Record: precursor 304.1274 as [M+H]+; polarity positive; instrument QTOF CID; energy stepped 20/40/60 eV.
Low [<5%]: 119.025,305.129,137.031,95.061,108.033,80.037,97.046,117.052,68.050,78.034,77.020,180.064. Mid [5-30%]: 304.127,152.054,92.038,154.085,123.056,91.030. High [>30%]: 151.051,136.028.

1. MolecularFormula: C13H16F3N3O2
2. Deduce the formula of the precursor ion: C13H17F3N3O2+
3. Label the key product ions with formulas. 154.085 C6H11F3N+; 151.051 C7H7N2O2+; 136.028 C6H4N2O2+
4. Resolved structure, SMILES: COc1ncccc1NC(=O)N1CCCC(C(F)(F)F)C1
